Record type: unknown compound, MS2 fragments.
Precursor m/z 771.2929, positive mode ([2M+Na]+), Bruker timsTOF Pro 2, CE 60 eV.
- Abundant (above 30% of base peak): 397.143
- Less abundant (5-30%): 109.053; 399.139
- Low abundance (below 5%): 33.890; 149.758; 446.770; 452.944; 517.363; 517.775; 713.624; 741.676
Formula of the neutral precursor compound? C19H23ClN4O2. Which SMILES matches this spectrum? Cc1c(C(=O)NC(C)C(=O)N2CCCCC2)cnn1-c1ccccc1Cl. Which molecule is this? 1-(2-chlorophenyl)-5-methyl-N-[1-oxo-1-(piperidin-1-yl)propan-2-yl]-1H-pyrazole-4-carboxamide.
